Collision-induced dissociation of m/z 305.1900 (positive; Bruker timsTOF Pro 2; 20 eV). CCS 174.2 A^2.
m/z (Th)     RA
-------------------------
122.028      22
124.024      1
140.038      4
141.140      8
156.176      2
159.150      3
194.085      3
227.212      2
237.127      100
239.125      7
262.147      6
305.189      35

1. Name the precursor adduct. [M+H]+
2. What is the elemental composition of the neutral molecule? C14H28N2O3S
3. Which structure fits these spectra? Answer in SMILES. CC(C)CCN(C(=O)CN(C)S(C)(=O)=O)C1CCCC1
